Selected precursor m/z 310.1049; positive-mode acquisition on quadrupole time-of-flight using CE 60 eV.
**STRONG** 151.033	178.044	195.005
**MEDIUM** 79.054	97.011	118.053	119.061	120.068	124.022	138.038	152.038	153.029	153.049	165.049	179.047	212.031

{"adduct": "[M+H]+", "formula": "C14H19N3OS2", "smiles": "Cc1sc2nc(SCC3CCCCO3)nc(N)c2c1C"}
